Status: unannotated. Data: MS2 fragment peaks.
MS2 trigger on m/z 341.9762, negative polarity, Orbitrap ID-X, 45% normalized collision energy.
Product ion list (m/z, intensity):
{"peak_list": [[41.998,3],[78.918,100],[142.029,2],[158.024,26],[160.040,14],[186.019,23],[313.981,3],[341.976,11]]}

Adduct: [M-H]-
Formula: C16H10BrNO3
Smiles: O=C(Nc1ccc2oc(=O)ccc2c1)c1cccc(Br)c1
